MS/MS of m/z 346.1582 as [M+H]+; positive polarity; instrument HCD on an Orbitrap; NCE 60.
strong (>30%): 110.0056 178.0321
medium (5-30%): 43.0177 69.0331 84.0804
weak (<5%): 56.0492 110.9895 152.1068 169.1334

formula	C18H23N3O2S
smiles	Cc1oc(-c2ccsc2)nc1CN1CCC(N2CCCC2=O)CC1
